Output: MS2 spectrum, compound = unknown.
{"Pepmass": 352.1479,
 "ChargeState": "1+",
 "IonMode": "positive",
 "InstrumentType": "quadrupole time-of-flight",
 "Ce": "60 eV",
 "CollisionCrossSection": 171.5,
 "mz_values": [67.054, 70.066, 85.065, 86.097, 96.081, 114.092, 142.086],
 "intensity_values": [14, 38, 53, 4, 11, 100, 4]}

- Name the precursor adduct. [M+H]+
- Formula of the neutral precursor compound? C14H20F3N3O4
- Structure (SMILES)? C1CN(CC(F)(F)F)C(=O)CN1C(=O)CN1CCCCC(O)C1=O
